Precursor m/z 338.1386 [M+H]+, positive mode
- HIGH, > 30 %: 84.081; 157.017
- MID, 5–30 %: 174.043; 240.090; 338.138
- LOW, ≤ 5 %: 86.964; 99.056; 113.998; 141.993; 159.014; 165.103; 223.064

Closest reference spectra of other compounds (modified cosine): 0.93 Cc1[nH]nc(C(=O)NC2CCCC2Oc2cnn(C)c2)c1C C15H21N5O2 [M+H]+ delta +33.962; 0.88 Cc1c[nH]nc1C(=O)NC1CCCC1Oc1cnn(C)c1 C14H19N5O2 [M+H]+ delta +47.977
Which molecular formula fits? C15H20ClN5O2
SMILES: CCc1n[nH]c(C(=O)NC2CCCC2Oc2cnn(C)c2)c1Cl
What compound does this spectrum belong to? 4-chloro-3-ethyl-N-[(1S,2R)-2-[(1-methyl-1H-pyrazol-4-yl)oxy]cyclopentyl]-1H-pyrazole-5-carboxamide
MS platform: Bruker timsTOF Pro 2
CE: stepped 20/40/60 eV
Collision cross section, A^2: 179.0
